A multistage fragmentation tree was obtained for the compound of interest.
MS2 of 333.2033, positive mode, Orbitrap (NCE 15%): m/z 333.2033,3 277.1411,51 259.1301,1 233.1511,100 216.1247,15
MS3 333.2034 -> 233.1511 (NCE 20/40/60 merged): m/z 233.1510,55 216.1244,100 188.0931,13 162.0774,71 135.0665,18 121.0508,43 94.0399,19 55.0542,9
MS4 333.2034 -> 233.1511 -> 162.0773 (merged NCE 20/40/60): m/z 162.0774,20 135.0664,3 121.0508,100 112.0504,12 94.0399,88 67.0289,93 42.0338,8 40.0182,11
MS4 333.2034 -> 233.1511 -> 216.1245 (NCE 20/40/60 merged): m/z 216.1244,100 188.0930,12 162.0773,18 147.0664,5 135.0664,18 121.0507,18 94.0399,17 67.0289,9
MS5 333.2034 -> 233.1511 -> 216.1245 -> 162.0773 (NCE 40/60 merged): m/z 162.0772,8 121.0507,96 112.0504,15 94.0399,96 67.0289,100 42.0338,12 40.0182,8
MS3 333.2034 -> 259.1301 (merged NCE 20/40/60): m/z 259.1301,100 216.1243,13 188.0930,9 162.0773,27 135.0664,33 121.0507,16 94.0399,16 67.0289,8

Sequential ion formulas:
C16H25N6O2+ -(C5H8O2)-> C11H17N6+ -(C4H9N)-> C7H8N5+
C16H25N6O2+ -(C5H8O2)-> C11H17N6+ -(H3N)-> C11H14N5+ -(C4H6)-> C7H8N5+
C16H25N6O2+ -(C4H10O)-> C12H15N6O+
1. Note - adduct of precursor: [M+H]+
2. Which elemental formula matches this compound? C16H24N6O2
3. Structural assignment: Cc1nnc2c(N3CCC(NC(=O)OC(C)(C)C)CC3)nccn12
